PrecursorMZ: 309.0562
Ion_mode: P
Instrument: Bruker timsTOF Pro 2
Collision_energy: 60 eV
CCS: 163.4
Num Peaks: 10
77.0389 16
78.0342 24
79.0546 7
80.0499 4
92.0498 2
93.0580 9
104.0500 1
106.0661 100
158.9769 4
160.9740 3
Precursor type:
[M+H]+
Candidate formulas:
C15H14Cl2N2O (+2.0 ppm), C13H10ClFN4O2 (+4.2 ppm), C7H11F3N2O8 (+7.1 ppm), C10H11ClF6N2 (-8.3 ppm), C12H14ClFO6 (+8.5 ppm); 85 CHNOPSFCl formulas within 10 ppm
Molecular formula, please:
C15H14Cl2N2O
Key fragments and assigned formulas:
158.9769 C7H5Cl2+; 106.0661 C7H8N+; 93.0580 C6H7N+; 80.0499 C5H6N+; 78.0342 C5H4N+; 77.0389 C6H5+
Any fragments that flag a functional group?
77.0389 = phenyl
Common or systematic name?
2-(2,6-dichlorophenyl)-N-[2-(pyridin-3-yl)ethyl]acetamide
Give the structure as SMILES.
O=C(Cc1c(Cl)cccc1Cl)NCCc1cccnc1
